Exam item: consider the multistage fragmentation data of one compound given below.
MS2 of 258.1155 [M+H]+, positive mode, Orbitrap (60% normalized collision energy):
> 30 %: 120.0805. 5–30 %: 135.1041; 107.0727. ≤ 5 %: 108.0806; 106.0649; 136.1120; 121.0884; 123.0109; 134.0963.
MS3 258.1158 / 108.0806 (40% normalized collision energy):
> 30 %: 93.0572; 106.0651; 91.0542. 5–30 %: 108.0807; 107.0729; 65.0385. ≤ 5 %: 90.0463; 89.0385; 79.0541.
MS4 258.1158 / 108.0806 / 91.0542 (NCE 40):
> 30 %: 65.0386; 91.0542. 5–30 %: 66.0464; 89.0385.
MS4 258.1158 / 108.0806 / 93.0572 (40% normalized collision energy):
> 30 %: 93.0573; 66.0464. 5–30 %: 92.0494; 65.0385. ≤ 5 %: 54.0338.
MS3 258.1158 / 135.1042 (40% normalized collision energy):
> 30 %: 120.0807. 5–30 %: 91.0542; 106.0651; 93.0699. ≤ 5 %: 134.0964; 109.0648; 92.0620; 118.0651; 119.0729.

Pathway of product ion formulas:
C12H20NO3S+, minus C5H10O3S gives C7H10N+, minus H3N gives C7H7+
C12H20NO3S+, minus C5H10O3S gives C7H10N+, minus CH3 gives C6H7N+
C12H20NO3S+, minus C3H7O3S gives C9H13N+
1. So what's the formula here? C12H19NO3S
2. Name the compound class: Toluenes
3. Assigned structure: CCN(CCCS(=O)(=O)O)c1cccc(C)c1
